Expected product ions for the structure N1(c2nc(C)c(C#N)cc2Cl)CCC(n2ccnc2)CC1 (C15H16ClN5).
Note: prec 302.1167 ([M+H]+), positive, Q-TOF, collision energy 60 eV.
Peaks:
- > 30 %: 123.9953 [C6H3ClN+]	151.0061 [C7H4ClN2+]	170.0718 [C10H8N3+]	180.0329 [C8H7ClN3+]
- 5–30 %: 90.0344 [C6H4N+]	96.9846	105.0454 [C6H5N2+]	106.0530 [C6H6N2+]	115.0295 [C7H3N2+]	117.0452 [C7H5N2+]	144.0573	153.0219 [C7H6ClN2+]	167.0253 [C7H6ClN3+]	192.0328 [C9H7ClN3+]	206.0487 [C10H9ClN3+]
- ≤ 5 %: 169.0165
CCS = 180.1
